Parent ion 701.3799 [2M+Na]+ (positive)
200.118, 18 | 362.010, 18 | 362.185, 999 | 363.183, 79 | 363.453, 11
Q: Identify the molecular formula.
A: C20H25N3O2
Q: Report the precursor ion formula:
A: C40H50N6NaO4+
Q: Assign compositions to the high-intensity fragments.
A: 362.185 C20H25N3NaO2+
Q: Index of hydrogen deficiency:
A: 10
Q: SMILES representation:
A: Cc1cccc(OC(C)C(=O)N2CCN(c3cccc(C)n3)CC2)c1
Q: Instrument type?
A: Bruker timsTOF Pro 2
Q: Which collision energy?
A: 40 eV
Q: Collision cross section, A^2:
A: 280.4
